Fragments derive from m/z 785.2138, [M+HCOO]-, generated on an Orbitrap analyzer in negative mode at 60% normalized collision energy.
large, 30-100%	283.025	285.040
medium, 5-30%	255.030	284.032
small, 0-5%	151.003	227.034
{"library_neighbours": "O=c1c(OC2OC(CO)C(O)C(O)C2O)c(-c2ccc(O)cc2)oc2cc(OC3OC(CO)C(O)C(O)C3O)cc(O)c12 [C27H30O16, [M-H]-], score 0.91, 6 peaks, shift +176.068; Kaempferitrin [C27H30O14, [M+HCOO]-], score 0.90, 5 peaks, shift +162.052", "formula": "C33H40O19", "precursor_ion": "C34H41O21-", "fragments": "285.040 C15H9O6-, 284.032 C15H8O6-, 283.025 C15H7O6-, 255.030 C14H7O5-, 151.003 C7H3O4-", "diagnostic_ions": "151.003 = flavonoid A-ring RDA ion (1,3A-)", "rdbe": "14", "np_class": "Shikimates and Phenylpropanoids / Flavonoids / Flavonols", "smiles": "CC1OC(Oc2c(-c3ccc(O)cc3)oc3cc(OC4OC(C)C(O)C(O)C4OC4OC(CO)C(O)C(O)C4O)cc(O)c3c2=O)C(O)C(O)C1O", "name": "Grosvenorine", "reported_from": "Sedum sarmentosum"}
